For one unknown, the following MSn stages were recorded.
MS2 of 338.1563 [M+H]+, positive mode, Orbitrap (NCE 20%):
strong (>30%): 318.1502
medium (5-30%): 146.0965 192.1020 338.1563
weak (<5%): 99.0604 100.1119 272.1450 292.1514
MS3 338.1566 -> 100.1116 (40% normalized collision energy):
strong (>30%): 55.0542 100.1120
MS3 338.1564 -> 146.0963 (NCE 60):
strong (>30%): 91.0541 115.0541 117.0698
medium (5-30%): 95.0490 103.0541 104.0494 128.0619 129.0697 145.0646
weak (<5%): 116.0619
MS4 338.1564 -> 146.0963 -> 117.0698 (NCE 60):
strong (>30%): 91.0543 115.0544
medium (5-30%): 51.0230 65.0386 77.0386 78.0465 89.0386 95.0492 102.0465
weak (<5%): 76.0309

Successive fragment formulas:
C18H22F2NO3+ -(C12H8F2O3)-> C6H14N+
C18H22F2NO3+ -(C8H10F2O3)-> C10H12N+ -(CH3N)-> C9H9+
Give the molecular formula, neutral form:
C18H21F2NO3
Structure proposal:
c1ccccc1C1(C(=O)O)CCN(C(=O)C2CCC(F)(F)CC2)C1
